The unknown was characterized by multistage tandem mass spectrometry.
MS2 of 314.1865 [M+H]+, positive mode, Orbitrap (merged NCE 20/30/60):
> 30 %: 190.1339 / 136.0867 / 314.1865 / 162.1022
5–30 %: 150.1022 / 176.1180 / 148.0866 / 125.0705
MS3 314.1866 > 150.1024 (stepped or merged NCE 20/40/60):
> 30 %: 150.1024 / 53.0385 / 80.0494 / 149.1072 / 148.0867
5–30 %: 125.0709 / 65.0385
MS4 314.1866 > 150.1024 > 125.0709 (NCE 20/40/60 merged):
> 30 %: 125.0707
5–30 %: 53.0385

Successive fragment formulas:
C18H24N3O2+ -(C10H12O2)-> C8H12N3+
Q: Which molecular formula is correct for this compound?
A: C18H23N3O2
Q: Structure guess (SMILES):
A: COc1ccc(OC2CCN(c3ncc(C)c(C)n3)CC2)cc1
